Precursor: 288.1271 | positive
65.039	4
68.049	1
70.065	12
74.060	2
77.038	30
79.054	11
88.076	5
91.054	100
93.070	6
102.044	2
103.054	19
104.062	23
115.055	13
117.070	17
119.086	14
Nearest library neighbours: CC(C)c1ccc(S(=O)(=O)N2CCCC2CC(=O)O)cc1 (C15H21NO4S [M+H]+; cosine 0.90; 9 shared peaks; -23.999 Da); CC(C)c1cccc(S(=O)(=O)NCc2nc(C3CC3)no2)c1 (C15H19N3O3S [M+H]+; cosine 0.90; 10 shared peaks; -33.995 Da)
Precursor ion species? [M+H]+
Neutral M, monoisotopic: 287.1191
Candidate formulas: C13H21NO4S (+2.4 ppm), C9H20F2N3O3P (-4.2 ppm), C8H22ClN5O2S (+5.4 ppm), C17H13N5 (+9.5 ppm); 24 CHNOPSFCl formulas within 10 ppm
What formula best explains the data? C13H21NO4S
What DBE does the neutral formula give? 4
What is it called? N,N-bis(2-hydroxyethyl)-2,4,5-trimethylbenzene-1-sulfonamide
Compound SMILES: Cc1cc(C)c(S(=O)(=O)N(CCO)CCO)cc1C
Instrument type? Bruker timsTOF Pro 2
Collision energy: 60 eV
CCS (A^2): 160.0
